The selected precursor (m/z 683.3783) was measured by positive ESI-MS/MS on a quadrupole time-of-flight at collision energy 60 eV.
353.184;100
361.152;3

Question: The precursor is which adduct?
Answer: [2M+Na]+
Question: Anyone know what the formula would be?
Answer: C19H26N2O3
Question: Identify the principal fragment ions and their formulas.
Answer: 353.184 C19H26N2NaO3+
